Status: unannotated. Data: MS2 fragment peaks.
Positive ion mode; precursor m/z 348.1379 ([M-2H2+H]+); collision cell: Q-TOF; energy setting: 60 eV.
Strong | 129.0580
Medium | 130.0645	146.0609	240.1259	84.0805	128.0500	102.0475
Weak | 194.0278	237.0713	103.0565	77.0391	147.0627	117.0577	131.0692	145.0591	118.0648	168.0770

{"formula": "C17H25N3O3S", "smiles": "c1ccc(S(=O)(=O)N(C)C)c2c1CN(C1CCCCNC1=O)CC2", "name": "N,N-dimethyl-2-(2-oxoazepan-3-yl)-1,2,3,4-tetrahydroisoquinoline-5-sulfonamide"}
